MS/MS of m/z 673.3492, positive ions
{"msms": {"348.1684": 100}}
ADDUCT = [2M+Na]+
NEUTRAL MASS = 325.1790
FORMULA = C19H23N3O2
FRAGMENTS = 348.1684 C19H23N3NaO2+
INSTRUMENT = Bruker timsTOF Pro 2
COLLISION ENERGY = 40 eV
CCS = 270.1
